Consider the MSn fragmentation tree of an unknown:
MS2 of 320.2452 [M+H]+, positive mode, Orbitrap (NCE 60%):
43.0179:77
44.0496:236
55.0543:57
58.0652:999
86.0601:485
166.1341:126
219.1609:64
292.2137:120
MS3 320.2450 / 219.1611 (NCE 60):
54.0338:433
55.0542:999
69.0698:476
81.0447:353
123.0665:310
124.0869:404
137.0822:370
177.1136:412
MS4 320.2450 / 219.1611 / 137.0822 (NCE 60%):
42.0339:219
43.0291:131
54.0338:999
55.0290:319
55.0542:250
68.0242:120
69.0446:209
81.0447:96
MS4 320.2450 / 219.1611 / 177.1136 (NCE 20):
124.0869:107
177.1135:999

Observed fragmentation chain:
C17H30N5O+, minus C5H11NO gives C12H19N4+, minus C6H10 gives C6H9N4+
C17H30N5O+, minus C5H11NO gives C12H19N4+, minus C3H6 gives C9H13N4+
1. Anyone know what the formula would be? C17H29N5O
2. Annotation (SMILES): CC1CC(C)CN(c2nnc(C3CCC3)n2CC(=O)N(C)C)C1
